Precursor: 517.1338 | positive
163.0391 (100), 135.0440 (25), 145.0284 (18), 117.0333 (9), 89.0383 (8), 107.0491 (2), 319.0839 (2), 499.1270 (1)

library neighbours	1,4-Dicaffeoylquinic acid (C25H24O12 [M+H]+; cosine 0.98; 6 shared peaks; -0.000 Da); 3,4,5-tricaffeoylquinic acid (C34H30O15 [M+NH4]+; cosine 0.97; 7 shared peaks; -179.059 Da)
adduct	[M+H]+
candidate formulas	C25H24O12 (-0.5 ppm), C12H22F5N8O7P (-0.8 ppm), C22H25FO13 (-2.7 ppm); 287 CHNOPSFCl formulas within 5 ppm
formula	C25H24O12
fragments	163.0391 C9H7O3+, 145.0284 C9H5O2+, 135.0440 C8H7O2+
np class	Shikimates and Phenylpropanoids / Phenylpropanoids (C6-C3) / Cinnamic acids and derivatives
name	Cynarin
smiles	O=C(C=Cc1ccc(O)c(O)c1)OC1CC(OC(=O)C=Cc2ccc(O)c(O)c2)(C(=O)O)CC(O)C1O
reported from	Echinacea angustifolia, Cynara cardunculus, Echinacea purpurea, among others
instrument	Orbitrap ID-X
collision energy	NCE 15/20/60 merged
